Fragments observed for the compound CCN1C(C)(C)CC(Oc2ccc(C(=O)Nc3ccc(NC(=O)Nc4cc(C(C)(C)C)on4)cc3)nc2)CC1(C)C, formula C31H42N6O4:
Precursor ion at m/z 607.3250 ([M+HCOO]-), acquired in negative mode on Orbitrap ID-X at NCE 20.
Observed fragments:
139.087 | 5; 395.243 | 10; 421.222 | 23; 561.317 | 100 [C31H41N6O4-]
